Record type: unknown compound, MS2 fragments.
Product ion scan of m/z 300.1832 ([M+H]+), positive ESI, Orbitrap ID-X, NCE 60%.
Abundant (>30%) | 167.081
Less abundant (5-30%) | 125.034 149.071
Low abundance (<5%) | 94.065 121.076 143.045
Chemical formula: C16H21N5O
Structure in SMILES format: O=C(c1cn2c(n1)CCCC2)N1CCC(c2ccn[nH]2)CC1
